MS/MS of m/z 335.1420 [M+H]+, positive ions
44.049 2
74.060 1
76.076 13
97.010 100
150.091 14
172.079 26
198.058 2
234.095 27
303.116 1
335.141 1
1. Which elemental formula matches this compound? C17H22N2O3S
2. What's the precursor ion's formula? C17H23N2O3S+
3. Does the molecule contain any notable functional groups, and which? methoxy, urea, benzene ring, thiophene
4. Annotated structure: CCOc1ccccc1NC(=O)N(CCOC)Cc1ccsc1
5. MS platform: Orbitrap ID-X
6. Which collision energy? NCE 20%
